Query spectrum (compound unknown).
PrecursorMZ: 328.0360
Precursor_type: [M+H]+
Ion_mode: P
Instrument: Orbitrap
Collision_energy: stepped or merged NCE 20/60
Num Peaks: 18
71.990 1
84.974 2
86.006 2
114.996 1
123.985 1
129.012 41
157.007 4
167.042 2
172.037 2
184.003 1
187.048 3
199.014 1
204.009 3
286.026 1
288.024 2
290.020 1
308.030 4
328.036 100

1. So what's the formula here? C13H8F3N3O2S
2. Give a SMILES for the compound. O=c1cc(O)[nH]c2nc(Nc3cccc(C(F)(F)F)c3)sc12
